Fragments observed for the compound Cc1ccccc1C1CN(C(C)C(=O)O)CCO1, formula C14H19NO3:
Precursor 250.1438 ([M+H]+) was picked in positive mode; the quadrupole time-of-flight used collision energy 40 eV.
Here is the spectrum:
91.054 8% C7H7+; 115.054 10% C9H7+; 116.062 8% C9H8+; 117.070 37% C9H9+; 119.086 8% C9H11+; 128.062 7% C10H8+; 129.070 8% C10H9+; 130.066 19% C9H8N+; 131.073 42% C9H9N+; 144.081 29% C10H10N+; 146.097 100% C10H12N+; 160.112 8% C11H14N+
CCS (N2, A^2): 157.3
